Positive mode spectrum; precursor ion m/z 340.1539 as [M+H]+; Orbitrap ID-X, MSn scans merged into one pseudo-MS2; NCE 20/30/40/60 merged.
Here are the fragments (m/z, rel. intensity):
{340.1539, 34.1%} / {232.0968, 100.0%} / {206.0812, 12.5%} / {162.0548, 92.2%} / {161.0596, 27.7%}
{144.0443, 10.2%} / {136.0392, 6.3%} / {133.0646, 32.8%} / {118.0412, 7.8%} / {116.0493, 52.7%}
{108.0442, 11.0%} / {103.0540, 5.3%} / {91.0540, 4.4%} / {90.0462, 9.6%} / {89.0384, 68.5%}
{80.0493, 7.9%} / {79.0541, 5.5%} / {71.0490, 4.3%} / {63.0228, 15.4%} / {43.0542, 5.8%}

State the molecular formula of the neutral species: C20H21NO4. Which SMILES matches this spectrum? O(C)c1ccc(C2CC(=O)c3cc(NC(=O)CCC)ccc3O2)cc1.
